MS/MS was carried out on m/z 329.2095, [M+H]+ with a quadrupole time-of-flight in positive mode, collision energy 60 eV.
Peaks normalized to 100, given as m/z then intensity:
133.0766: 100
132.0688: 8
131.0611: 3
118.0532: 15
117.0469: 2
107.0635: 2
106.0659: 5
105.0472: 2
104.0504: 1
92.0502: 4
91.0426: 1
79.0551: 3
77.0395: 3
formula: C17H24N6O
smiles: Cc1c(CNC2CCCCC2n2cc(CO)nn2)cc(C#N)n1C
